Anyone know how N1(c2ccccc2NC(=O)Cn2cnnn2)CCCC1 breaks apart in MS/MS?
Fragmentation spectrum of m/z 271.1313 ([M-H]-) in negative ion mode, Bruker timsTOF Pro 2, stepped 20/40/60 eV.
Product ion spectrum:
<pre>
(82.0171, 0.05)
(117.0459, 0.05)
(131.0616, 0.02)
(161.1083, 0.40)
(243.1249, 1.00)
</pre>
CCS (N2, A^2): 162.8
